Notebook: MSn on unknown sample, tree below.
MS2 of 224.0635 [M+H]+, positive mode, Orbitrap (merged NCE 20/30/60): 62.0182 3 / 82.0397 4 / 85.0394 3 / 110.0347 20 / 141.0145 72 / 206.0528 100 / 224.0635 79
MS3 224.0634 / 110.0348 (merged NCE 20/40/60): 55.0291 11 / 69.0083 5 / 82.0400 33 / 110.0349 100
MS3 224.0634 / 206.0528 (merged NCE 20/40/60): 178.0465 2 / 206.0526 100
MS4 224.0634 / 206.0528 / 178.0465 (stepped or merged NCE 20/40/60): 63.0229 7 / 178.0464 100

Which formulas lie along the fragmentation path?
C10H8F2N3O+, minus C6H4F2 gives C4H4N3O+
C10H8F2N3O+, minus H2O gives C10H6F2N3+, minus N2 gives C10H6F2N+
Formula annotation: C10H7F2N3O. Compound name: CRAC intermediate 1. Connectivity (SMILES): Fc1cccc(F)c1C(=O)Nc1ccn[nH]1.
